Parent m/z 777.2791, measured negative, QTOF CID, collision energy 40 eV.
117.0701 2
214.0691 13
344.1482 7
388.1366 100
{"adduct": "[2M-H]-", "formula": "C21H21F2NO4", "smiles": "Cc1cc(C(=O)N2CC(C(=O)O)C(c3ccccc3)C2)cc(C)c1OC(F)F"}
